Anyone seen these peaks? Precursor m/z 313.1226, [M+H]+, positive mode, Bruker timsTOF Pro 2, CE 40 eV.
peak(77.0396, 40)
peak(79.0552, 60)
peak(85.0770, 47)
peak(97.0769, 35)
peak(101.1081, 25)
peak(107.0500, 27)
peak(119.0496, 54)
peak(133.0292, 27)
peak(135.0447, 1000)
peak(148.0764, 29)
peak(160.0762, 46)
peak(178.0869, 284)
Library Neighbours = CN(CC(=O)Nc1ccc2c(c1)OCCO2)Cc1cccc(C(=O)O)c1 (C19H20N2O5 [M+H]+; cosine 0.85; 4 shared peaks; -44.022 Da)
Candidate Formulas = C7H17F5N6S (-0.7 ppm), C14H20N2O4S (+3.0 ppm), C8H21N6O3PS (+6.3 ppm), C20H15F3 (+8.8 ppm), C7H12F4N10 (-9.4 ppm); 49 CHNOPSFCl formulas within 10 ppm
Formula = C14H20N2O4S
Diagnostic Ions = 77.0396 = phenyl
Rdbe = 6
Smiles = C1C(C)N(S(C)(=O)=O)CCN1Cc1ccccc1C(=O)O
